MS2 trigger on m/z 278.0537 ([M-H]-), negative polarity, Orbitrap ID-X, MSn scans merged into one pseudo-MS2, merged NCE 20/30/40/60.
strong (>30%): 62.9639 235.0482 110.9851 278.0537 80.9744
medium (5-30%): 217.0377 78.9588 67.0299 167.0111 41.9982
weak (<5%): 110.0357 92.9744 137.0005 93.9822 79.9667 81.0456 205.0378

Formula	C8H14N3O6P
Class	Pyrimidines and pyrimidine derivatives
Name	Cidofovir
Smiles	Nc1ccn(CC(CO)OCP(=O)(O)O)c(=O)n1
